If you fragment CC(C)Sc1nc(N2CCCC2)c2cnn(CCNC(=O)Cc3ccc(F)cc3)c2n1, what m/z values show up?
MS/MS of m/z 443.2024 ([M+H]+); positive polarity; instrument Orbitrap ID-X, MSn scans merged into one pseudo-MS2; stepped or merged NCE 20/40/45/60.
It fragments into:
44.0495 <6>
55.0542 <7>
57.0134 <5>
72.0807 <8>
83.0290 <11>
84.9854 <5>
93.0321 <3>
95.9902 <3>
109.0447 <40>
134.0461 <4>
135.0301 <8>
146.0461 <4>
151.0073 <30>
180.0820 <41>
206.1036 <27>
222.0808 <100>
232.1192 <5>
248.0962 <30>
264.1275 <27>
265.1227 <27>
